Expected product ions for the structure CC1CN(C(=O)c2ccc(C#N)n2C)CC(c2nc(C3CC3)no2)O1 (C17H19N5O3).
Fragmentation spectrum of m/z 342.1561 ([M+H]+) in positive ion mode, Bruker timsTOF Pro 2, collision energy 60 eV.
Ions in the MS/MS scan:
64.018 98 C4H2N+
78.034 322 C5H4N+
105.045 219 C6H5N2+
133.040 999 C7H5N2O+
CCS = 180.4
